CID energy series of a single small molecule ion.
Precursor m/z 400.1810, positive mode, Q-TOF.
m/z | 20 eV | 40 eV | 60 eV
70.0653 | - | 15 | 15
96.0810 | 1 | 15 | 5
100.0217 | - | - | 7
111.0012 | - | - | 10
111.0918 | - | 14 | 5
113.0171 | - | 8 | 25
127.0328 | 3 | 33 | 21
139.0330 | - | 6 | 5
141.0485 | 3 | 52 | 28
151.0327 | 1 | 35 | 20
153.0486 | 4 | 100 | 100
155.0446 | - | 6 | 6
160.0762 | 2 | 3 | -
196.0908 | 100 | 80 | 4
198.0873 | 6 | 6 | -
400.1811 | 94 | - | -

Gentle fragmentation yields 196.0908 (C9H14N3S+) as the main ion, while stronger fragmentation makes 153.0486 (C7H9N2S+) the main ion.
{"adduct": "[M+H]+", "formula": "C20H25N5O2S", "smiles": "Cc1cc(C)cc(OCc2noc(CN3CCCN(c4nccs4)CC3)n2)c1"}
